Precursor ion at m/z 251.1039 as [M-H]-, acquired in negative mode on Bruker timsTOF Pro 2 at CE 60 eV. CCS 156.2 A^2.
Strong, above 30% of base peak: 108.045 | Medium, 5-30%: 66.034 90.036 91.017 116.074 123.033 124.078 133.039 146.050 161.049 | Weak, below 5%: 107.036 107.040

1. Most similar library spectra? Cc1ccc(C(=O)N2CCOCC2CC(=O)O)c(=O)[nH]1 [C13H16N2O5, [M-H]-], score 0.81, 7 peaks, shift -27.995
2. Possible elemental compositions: C12H16N2O4 (+0.7 ppm), C13H17FN2S (+6.1 ppm), C10H13FN6O (-9.2 ppm); 14 CHNOPSFCl formulas within 10 ppm
3. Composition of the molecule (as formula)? C12H16N2O4
4. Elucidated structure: OC(=O)CN(CCC)C(=O)c1ccc(C)[nH]c1=O
